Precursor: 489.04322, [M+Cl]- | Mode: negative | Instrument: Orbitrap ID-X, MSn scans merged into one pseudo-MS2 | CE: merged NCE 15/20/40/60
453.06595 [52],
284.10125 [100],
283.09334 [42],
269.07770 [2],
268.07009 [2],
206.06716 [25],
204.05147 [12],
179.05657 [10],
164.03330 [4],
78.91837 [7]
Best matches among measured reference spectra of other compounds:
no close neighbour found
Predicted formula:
C20H19BrN6O2
Annotated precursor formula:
C20H19BrClN6O2-
Best-matching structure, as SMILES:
Cn1c(=O)c2c(nc(NCc3cccnc3)n2Cc2cccc(Br)c2)n(C)c1=O
